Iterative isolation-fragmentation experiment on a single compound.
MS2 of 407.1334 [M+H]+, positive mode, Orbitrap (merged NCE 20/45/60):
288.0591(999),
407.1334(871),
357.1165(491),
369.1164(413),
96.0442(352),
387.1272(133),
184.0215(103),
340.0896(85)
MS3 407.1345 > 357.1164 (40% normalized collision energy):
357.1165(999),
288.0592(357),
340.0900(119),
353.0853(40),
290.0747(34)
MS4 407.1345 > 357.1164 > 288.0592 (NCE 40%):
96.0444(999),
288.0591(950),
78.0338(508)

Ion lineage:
C22H20FN4OS+ -(CH3FO)-> C21H17N4S+ -(C4H7N)-> C17H10N3S+
1. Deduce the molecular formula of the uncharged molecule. C22H19FN4OS
2. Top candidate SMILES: OCC1(F)CCN(c2nc(-c3ccccn3)nc3scc(-c4ccccc4)c23)C1
